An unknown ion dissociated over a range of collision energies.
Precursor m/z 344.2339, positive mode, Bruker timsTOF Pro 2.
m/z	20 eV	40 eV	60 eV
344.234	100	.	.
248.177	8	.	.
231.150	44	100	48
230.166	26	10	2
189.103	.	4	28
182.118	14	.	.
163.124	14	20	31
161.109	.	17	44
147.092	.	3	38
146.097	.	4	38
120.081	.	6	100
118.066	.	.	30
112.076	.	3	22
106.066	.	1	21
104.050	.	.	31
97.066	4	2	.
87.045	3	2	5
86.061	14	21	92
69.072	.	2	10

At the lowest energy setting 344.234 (C20H30N3O2+) is the base peak; at the highest, 120.081 (C8H10N+) is.
- Precursor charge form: [M+H]+
- Can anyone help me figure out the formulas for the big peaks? 231.150 C14H19N2O+; 230.166 C14H20N3+; 189.103 C11H13N2O+; 182.118 C10H16NO2+; 163.124 C10H15N2+; 161.109 C10H13N2+; 147.092 C9H11N2+; 146.097 C10H12N+
- What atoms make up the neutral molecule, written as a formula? C20H29N3O2
- Top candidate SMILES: C1CCCC1C(=O)NCCCC(=O)N1CCN(c2ccccc2)CC1
